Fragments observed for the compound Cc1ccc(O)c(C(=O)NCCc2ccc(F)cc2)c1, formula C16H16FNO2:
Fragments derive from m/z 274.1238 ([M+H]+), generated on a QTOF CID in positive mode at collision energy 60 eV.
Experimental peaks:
**large (above 30% of base peak)** 77.039 [C6H5+]	103.055
**medium (5-30%)** 107.050	79.055	135.045 [C8H7O2+]	102.047 [C8H6+]	123.061 [C8H8F+]	101.039 [C8H5+]
**small (below 5%)** 97.045 [C6H6F+]	95.029 [C6H4F+]	121.046 [C8H6F+]
